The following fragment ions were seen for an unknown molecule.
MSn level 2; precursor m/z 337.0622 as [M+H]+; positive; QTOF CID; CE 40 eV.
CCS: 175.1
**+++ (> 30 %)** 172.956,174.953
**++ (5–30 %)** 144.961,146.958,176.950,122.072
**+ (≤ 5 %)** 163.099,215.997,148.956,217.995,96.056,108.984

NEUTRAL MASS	336.0545
PRECURSOR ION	C15H15Cl2N4O+
FRAGMENTS	172.956 C7H3Cl2O+, 144.961 C6H3Cl2+, 122.072 C6H8N3+
FORMULA	C15H14Cl2N4O
RDBE	10
GROUPS	amide; benzene ring; piperazine; pyrimidine; aryl chloride
SMILES	O=C(c1cc(Cl)cc(Cl)c1)N1CCN(c2ncccn2)CC1
